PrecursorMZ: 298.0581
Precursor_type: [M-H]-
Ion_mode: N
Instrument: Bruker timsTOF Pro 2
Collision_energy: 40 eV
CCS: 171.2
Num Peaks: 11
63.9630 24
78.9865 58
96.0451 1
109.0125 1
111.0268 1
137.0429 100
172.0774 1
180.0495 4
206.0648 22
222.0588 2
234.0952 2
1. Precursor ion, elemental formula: C13H16NO3S2-
2. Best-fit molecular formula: C13H17NO3S2
3. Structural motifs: amide; thiophene
4. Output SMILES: O=C(NC1CCS(=O)(=O)C1)c1csc2c1CCCC2
